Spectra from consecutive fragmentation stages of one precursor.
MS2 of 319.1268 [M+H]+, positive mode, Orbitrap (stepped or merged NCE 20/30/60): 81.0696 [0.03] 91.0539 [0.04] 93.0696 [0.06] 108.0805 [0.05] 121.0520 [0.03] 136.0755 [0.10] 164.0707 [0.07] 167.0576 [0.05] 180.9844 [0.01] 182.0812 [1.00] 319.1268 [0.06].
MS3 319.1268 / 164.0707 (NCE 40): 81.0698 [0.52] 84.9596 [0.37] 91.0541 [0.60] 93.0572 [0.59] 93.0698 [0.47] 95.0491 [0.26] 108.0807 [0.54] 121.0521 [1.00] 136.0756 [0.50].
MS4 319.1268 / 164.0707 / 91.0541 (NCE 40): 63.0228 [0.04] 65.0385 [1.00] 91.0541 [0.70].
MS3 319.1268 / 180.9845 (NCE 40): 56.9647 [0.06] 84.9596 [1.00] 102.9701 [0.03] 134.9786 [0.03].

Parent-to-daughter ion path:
C14H18F3N2O3+, minus C5H8F3NO gives C9H10NO2+
Q: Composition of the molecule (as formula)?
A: C14H17F3N2O3
Q: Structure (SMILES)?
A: CC(C)c1ccc(C(=O)N2CCOC(C(F)(F)F)C2)c(=O)[nH]1
